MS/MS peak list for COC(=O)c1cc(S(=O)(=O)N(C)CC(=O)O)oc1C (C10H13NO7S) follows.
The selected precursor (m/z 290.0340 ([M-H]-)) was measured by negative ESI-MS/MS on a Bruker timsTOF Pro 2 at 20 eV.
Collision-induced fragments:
<Mz>88.0402 125.0223 139.0399 203.0024 232.0302 290.0354</Mz>
<RelativeIntensity>38 22 999 621 81 98</RelativeIntensity>
CCS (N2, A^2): 168.9
